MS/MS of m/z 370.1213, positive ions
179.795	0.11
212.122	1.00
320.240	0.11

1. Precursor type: [M+H]+
2. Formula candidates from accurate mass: C19H19N3O3S (-1.9 ppm), C11H18ClF6N5 (-4.0 ppm), C16H20FN3O4S (-5.0 ppm), C11H21Cl2F4N5 (+8.2 ppm), C18H22Cl2FN3 (-9.4 ppm); 107 CHNOPSFCl formulas within 10 ppm
3. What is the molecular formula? C19H19N3O3S
4. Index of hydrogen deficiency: 12
5. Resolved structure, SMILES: CC(=O)N1c2ccc(S(=O)(=O)N(C)c3ccc(C#N)cc3)cc2CC1C
6. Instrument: Bruker timsTOF Pro 2
7. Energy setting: stepped 20/40/60 eV
8. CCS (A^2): 265.9
